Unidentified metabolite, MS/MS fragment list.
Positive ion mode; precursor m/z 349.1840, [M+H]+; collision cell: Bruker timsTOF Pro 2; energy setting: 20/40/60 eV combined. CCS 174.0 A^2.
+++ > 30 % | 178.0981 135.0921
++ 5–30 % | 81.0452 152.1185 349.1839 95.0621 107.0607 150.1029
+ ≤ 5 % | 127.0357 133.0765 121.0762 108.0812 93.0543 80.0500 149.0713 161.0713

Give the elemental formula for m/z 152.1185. C8H14N3+
Composition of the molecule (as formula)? C18H22F2N4O
Functional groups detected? urea; benzene ring; piperidine; pyrazole; aryl fluoride
Give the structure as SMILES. CC(CNC(=O)N1CCC(c2ccn[nH]2)CC1)c1ccc(F)cc1F
